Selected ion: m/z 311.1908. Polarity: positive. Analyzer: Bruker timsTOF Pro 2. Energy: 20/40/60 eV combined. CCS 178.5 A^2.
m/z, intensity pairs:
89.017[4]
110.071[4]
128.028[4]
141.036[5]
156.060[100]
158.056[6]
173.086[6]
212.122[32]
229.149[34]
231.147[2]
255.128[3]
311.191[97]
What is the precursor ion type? [M+H]+
Deduce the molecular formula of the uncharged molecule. C15H26N4OS
Structure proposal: n1nc(SC)n(CC(C)C)c1CCCNC(=O)C1CCC1
